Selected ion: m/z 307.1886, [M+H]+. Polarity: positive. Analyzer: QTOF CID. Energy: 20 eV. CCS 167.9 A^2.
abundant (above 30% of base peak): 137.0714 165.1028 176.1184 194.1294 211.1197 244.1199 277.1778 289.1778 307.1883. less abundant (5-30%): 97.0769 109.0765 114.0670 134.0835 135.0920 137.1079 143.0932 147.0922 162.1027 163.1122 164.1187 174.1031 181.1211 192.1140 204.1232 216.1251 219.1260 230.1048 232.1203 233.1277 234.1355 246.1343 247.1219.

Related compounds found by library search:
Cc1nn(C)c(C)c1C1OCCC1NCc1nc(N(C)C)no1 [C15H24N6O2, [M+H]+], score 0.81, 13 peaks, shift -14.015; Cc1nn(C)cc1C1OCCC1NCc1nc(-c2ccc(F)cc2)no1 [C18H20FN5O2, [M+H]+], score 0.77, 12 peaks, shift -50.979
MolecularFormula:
C14H22N6O2
Structure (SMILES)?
O1CCC(NCc2nc(N(C)C)no2)C1c1cn(C)nc1C
